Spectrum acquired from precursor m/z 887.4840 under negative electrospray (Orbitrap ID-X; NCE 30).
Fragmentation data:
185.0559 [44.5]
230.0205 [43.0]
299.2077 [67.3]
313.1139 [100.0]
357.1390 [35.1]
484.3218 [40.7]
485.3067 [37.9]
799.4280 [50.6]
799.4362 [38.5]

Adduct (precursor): [M-H]-. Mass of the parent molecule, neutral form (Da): 888.4916. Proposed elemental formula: C38H68N10O14. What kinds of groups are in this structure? carboxylic acid; amide; alcohol; primary amine. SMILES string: CC(=O)NC(CC(C)C)C(=O)NC(CCCCN)C(=O)NC(CCCCN)C(=O)NC(C(=O)NC(CCC(=O)O)C(=O)NC(C(=O)NC(CCC(N)=O)C(=O)O)C(C)O)C(C)O.
